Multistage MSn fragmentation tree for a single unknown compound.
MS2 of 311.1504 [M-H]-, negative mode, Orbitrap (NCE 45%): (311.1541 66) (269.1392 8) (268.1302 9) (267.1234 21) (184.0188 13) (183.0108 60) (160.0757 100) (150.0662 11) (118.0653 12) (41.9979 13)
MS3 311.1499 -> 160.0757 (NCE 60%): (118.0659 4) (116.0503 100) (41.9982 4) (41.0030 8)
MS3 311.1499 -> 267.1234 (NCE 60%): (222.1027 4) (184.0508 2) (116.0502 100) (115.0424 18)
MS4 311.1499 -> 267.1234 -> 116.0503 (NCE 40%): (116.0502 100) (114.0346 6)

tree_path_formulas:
C17H19N4O2- -(C2H4O)-> C15H15N4O- -(C7H9N3O)-> C8H6N-
1. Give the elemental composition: C17H20N4O2
2. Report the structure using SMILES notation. CC(=O)N1CCc2cc(C(=O)Nc3c(C)c(C)nn3C)ccc21
